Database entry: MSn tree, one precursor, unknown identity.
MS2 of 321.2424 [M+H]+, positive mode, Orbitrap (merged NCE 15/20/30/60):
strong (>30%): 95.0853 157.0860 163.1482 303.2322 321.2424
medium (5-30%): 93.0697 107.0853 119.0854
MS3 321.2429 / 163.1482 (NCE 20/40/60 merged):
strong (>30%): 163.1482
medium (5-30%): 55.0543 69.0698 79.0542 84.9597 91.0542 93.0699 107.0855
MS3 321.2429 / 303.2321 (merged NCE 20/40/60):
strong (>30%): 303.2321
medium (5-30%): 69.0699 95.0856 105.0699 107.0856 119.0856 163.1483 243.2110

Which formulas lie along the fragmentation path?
C20H33O3+, minus C8H14O3 gives C12H19+
C20H33O3+, minus H2O gives C20H31O2+
Provide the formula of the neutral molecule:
C20H32O3
npclassifier:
Terpenoids / Diterpenoids
Molecular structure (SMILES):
CC1=CCC2C(C)(C)CCCC2(C)C12CCC(C)(CC(=O)O)O2
Compound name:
Grindelic acid
